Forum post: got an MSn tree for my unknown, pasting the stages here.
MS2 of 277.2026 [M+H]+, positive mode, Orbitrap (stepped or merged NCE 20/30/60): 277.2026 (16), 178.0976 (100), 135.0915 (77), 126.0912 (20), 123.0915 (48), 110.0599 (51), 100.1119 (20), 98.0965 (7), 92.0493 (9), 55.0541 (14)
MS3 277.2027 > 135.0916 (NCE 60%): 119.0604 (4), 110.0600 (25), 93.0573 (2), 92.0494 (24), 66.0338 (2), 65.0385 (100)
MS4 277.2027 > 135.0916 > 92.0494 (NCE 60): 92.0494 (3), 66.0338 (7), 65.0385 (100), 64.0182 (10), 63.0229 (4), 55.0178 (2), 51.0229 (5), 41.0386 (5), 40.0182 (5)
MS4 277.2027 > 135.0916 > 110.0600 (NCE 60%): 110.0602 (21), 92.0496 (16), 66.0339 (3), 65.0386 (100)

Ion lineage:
C15H25N4O+ -(C7H14N2O)-> C8H11N2+ -(C2H5N)-> C6H6N+
1. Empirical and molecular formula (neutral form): C15H24N4O
2. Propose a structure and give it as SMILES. CN(C)c1ncccc1CNC(=O)N1CCCCCC1
